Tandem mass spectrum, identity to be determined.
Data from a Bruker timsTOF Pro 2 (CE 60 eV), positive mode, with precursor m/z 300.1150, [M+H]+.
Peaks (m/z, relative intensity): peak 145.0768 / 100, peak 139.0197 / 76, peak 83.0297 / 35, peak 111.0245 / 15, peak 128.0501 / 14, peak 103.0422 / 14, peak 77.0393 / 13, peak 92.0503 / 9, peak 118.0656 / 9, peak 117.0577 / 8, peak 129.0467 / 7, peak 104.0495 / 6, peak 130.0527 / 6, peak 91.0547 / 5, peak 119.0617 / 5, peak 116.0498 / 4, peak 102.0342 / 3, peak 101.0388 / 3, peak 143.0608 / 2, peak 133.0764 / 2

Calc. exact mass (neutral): 299.1070
Which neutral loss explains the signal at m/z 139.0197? C9H11N3
Which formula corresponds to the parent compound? C16H14FN3O2
Functional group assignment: amide, phenol, benzene ring, imidazole, aryl fluoride
SMILES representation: Cn1c(CNC(=O)c2ccc(O)cc2F)nc2ccccc21
